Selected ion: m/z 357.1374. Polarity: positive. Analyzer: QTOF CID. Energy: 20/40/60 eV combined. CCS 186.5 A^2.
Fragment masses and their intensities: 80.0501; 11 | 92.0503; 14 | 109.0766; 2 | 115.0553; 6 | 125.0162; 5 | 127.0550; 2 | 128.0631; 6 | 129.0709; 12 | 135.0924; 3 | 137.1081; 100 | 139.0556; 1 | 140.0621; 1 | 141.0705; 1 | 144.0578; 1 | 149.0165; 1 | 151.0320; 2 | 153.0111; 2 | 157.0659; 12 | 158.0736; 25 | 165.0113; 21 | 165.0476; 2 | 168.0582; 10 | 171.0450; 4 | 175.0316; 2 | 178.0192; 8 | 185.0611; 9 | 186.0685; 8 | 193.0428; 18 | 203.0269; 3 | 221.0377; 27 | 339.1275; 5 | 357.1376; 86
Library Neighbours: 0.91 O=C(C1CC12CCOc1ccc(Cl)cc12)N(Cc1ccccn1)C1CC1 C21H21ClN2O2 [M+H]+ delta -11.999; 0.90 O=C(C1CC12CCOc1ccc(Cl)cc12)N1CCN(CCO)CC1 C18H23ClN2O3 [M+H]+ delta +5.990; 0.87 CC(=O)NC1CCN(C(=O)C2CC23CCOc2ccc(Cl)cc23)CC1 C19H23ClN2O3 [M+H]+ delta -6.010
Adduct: [M+H]+
Neutral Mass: 356.1292
Candidate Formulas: C20H21ClN2O2 (+2.7 ppm), C12H22ClF5N2O2 (+3.2 ppm), C15H21FN4O3S (-4.8 ppm), C17H22ClF5 (-8.1 ppm); 81 CHNOPSFCl formulas within 10 ppm
Formula: C20H21ClN2O2
Fragments: 193.0428 C11H10ClO+, 185.0611 C12H9O2+, 165.0113 C9H6ClO+, 157.0659 C11H9O+, 137.1081 C8H13N2+, 129.0709 C10H9+, 92.0503 C6H6N+, 80.0501 C5H6N+
Diagnostic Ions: 125.0162 = chlorobenzyl
Smiles: CCN(Cc1ccccn1)C(=O)C1CC12CCOc1ccc(Cl)cc12
